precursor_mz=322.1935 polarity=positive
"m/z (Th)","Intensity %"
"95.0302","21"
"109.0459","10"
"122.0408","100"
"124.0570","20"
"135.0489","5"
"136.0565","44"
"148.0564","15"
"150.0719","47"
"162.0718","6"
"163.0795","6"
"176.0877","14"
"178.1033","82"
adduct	[M+H]+
candidate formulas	C19H28ClNO (+0.9 ppm), C17H24FN3O2 (+3.0 ppm), C15H32NO2PS (-9.1 ppm), C16H32ClNOS (-9.6 ppm); 19 CHNOPSFCl formulas within 10 ppm
formula	C17H24FN3O2
fragments	178.1033 C11H13FN+, 150.0719 C9H9FN+, 136.0565 C8H7FN+, 122.0408 C7H5FN+, 95.0302 C6H4F+
rdbe	7
smiles	CC1(NC(=O)NC2CCCN(c3ccccc3F)C2)CCOC1
instrument	Bruker timsTOF Pro 2
collision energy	60 eV
ccs	173.7
